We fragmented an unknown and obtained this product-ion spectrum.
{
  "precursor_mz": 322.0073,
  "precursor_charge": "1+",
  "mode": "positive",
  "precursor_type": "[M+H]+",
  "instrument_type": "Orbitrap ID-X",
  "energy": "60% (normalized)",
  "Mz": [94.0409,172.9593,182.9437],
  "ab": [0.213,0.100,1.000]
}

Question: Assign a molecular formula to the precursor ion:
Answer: C14H13BrNO3+
Question: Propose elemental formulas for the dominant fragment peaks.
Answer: 182.9437 C7H4BrO+; 172.9593 C6H6BrO+; 94.0409 C6H6O+
Question: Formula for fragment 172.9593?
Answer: C6H6BrO+
Question: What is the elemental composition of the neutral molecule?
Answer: C14H12BrNO3
Question: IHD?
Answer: 9
Question: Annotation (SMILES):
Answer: Cc1cc(OC(=O)c2ccccc2Br)cc(=O)n1C
